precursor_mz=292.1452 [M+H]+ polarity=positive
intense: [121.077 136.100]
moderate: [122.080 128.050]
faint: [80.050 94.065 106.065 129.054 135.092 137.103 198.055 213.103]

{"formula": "C18H17N3O", "fragments": "136.100 C8H12N2+; 128.050 C9H6N+; 121.077 C7H9N2+", "smiles": "c1cc(C(C)N(C)C(=O)c2nccc3ccccc23)ccn1", "name": "N-methyl-N-[1-(pyridin-4-yl)ethyl]isoquinoline-1-carboxamide", "instrument": "Bruker timsTOF Pro 2", "collision_energy": "40 eV", "ccs": "172.6"}
